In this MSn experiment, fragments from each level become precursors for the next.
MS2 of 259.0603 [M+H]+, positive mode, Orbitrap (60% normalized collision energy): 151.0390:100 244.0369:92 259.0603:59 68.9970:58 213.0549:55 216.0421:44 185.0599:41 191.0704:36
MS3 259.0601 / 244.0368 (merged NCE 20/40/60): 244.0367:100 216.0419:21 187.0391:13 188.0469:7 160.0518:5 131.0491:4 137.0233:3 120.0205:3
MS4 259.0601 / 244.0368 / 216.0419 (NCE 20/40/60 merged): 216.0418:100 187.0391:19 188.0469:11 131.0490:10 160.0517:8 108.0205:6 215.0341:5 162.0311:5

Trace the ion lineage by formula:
C14H11O5+, minus CH3 gives C13H8O5+, minus CO gives C12H8O4+
formula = C14H10O5
class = 1-benzopyrans
smiles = Cc1cc(O)cc2oc3cc(O)cc(O)c3c(=O)c12
name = Norlichexanthone
